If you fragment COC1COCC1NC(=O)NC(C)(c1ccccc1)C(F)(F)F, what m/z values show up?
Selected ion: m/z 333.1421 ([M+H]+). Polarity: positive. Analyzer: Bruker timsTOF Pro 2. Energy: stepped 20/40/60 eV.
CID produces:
S > 30 %: 86.061 109.045 118.087 173.058 301.116 333.143 | M 5–30 %: 69.034 103.055 123.061 129.066 133.045 153.051 161.092 | W ≤ 5 %: 83.030 127.036 190.085
